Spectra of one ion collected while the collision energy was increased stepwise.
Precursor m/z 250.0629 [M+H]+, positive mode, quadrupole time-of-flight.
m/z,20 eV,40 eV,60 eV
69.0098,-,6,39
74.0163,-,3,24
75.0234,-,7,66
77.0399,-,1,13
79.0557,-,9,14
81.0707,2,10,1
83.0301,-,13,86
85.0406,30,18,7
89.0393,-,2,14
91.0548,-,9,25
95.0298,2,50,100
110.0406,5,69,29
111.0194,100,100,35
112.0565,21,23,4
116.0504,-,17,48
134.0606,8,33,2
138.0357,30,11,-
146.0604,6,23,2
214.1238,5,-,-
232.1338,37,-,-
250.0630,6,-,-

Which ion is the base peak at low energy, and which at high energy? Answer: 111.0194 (C4H3N2O2+) and 95.0298 (C6H4F+), respectively.
FRAGMENTS: 138.0357 C7H5FNO+; 112.0565 C6H7FN+; 111.0194 C4H3N2O2+; 110.0406 C6H5FN+; 95.0298 C6H4F+; 85.0406 C3H5N2O+; 75.0234 C6H3+; 69.0098 C2HN2O+
FORMULA: C11H8FN3O3
SMILES: O=C(Nc1cccc(F)c1)C(=O)Nc1ccon1
